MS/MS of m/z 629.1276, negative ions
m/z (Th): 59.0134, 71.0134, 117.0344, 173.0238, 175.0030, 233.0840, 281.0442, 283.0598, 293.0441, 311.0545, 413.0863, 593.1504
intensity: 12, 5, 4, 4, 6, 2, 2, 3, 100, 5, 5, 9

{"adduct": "[M+Cl]-", "formula": "C27H30O15", "fragments": "593.1504 C27H29O15-; 71.0134 C3H3O2-; 59.0134 C2H3O2-", "class": "Phenylpropanoids and polyketides > Flavonoids > Flavonoid glycosides", "np_class": "Shikimates and Phenylpropanoids > Flavonoids", "name": "Vicenin 2", "smiles": "O=c1cc(-c2ccc(O)cc2)oc2c(C3OC(CO)C(O)C(O)C3O)c(O)c(C3OC(CO)C(O)C(O)C3O)c(O)c12", "instrument": "Orbitrap ID-X", "collision_energy": "NCE 15/20/60 merged"}
